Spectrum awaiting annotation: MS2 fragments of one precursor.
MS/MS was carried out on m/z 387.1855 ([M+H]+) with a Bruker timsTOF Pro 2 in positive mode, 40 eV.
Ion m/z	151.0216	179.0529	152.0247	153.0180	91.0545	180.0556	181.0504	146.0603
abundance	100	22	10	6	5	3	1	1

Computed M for [M+H]+: 387.1855 - 1.0073 = 386.1782
Taking C20H26N4O2S from the 90 candidates at 10 ppm (+1.5 ppm error, RDBE 10).
Fragment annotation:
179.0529 C10H11OS+, loss of C10H16N4O
151.0216 C8H7OS+, loss of C12H20N4O
91.0545 C7H7+, loss of C13H20N4O2S; benzyl/tropylium
Parts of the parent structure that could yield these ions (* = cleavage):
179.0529 *C(=O)c1ccccc1CSCC
151.0216 *SCc1ccccc1C(*)=O
91.0545 *Cc1ccccc1*
Identified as CCSCc1ccccc1C(=O)N1CC(C(N)=O)C(c2cnn(C)c2C)C1 (molecular formula C20H26N4O2S).
